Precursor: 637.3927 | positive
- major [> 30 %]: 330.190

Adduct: [2M+Na]+
Neutral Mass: 307.2008
Formula: C15H25N5O2
Fragments: 330.190 C15H25N5NaO2+
Instrument: Bruker timsTOF Pro 2
Collision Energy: 20/40/60 eV combined
Ccs: 249.8
